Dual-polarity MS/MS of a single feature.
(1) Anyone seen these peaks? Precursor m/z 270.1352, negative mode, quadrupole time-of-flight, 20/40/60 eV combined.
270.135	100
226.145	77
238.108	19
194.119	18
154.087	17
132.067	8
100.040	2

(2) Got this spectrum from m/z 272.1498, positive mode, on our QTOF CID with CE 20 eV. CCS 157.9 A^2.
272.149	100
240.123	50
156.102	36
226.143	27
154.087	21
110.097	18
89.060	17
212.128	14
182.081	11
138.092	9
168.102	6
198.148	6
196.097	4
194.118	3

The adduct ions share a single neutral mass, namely 271.1425 from 270.1352 as [M-H]-, 271.1425 from 272.1498 as [M+H]+.
Molecular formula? C13H21NO5. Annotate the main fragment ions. from the [M+H]+ precursor, 240.123 C12H18NO4+, 226.143 C12H20NO3+, 156.102 C8H14NO2+, 154.087 C8H12NO2+, 110.097 C7H12N+. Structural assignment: COCC(OC)C(=O)N1CC2CCCC2(C(=O)O)C1. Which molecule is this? rac-(3aR,6aR)-2-(2,3-dimethoxypropanoyl)-octahydrocyclopenta[c]pyrrole-3a-carboxylic acid.
